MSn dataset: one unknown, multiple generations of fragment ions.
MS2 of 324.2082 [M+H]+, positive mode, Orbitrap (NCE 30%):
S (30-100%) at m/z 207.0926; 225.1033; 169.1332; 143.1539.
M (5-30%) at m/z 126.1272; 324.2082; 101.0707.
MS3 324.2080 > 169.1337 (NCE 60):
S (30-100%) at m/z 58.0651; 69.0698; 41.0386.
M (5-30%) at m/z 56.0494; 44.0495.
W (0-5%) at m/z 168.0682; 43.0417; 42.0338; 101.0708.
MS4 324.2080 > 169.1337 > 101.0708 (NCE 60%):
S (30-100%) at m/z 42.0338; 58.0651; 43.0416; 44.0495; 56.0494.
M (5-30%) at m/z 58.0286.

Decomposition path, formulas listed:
C17H27FN3O2+ -(C8H10FNO)-> C9H17N2O+ -(C5H8)-> C4H9N2O+
Formula: C17H26FN3O2
Smiles: CN(CCNC(=O)NCC(O)c1cccc(F)c1)C1CCCC1
